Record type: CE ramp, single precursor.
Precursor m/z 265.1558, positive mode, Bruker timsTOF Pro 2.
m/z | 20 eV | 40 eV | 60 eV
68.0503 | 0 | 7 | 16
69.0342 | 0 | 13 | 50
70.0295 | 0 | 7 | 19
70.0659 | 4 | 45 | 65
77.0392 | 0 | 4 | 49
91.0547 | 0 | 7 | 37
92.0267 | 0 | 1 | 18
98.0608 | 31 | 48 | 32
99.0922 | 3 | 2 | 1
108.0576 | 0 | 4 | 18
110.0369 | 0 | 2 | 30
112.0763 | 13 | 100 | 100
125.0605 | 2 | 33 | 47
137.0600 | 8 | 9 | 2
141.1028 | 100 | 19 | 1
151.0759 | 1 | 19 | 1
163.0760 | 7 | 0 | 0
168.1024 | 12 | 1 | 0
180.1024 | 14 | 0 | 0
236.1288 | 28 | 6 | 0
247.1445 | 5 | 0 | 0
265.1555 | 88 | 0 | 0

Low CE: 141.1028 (C7H13N2O+) most intense. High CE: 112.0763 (C6H10NO+) most intense.
1. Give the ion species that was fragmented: [M+H]+
2. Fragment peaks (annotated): 236.1288 C13H18NO3+, 180.1024 C10H14NO2+, 168.1024 C9H14NO2+, 151.0759 C9H11O2+, 141.1028 C7H13N2O+, 125.0605 C7H9O2+, 112.0763 C6H10NO+, 110.0369 C6H6O2+
3. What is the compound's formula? C14H20N2O3
4. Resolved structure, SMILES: COc1cccc(OCCNC(=O)C2CCNC2)c1
